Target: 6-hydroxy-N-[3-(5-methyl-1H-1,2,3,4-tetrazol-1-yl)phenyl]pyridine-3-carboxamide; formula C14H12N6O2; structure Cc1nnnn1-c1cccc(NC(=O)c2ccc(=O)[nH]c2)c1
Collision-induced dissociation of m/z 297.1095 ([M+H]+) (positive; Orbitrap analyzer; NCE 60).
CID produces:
54.0336  107; 66.0335  70 = C4H4N+; 80.0491  251 = C5H6N+; 93.0569  133 = C6H7N+; 94.0283  269 = C5H4NO+; 107.0600  210; 112.0389  159; 122.0232  1000 = C6H4NO2+; 122.0342  136; 131.0599  58; 133.0631  106; 148.0865  266
